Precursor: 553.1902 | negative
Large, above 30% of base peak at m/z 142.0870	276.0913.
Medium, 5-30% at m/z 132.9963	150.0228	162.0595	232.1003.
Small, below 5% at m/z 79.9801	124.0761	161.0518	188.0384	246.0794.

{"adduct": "[2M-H]-", "neutral_mass": "277.0984", "formula": "C11H19NO5S", "precursor_ion": "C22H37N2O10S2-", "fragments": "276.0913 C11H18NO5S-; 150.0228 C4H8NO3S-; 142.0870 C7H12NO2-", "groups": "carboxylic acid, sulfonamide", "smiles": "C1OCCC1S(=O)(=O)NC1CCC(C(=O)O)CC1", "name": "4-(oxolane-3-sulfonamido)cyclohexane-1-carboxylic acid", "instrument": "Bruker timsTOF Pro 2", "collision_energy": "60 eV", "ccs": "234.2"}
